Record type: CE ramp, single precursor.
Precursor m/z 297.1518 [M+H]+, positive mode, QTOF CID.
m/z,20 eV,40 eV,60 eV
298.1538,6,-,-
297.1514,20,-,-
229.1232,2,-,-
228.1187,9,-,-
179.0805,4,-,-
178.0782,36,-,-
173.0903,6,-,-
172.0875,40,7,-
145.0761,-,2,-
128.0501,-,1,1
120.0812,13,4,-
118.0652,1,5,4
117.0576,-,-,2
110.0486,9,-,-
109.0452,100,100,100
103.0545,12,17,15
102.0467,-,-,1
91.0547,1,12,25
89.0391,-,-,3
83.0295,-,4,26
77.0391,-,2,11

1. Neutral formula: C17H17FN4
2. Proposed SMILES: Fc1ccc(CNC(Cn2cncn2)c2ccccc2)cc1
